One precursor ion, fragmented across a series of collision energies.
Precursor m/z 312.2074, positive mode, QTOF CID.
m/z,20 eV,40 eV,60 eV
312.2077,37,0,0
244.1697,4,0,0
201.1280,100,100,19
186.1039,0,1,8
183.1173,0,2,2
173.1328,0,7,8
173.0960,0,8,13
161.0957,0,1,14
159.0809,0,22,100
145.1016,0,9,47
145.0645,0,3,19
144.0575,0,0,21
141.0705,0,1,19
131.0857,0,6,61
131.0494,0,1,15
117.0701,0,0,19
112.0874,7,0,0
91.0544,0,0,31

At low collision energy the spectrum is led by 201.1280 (C14H17O+); at high energy, 159.0809 (C11H11O+) takes over.
By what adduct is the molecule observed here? [M+H]+
What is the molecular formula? C19H25N3O
Candidate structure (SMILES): c1cn(CCNC2CCCOc3cc4c(cc32)CCCC4)cn1
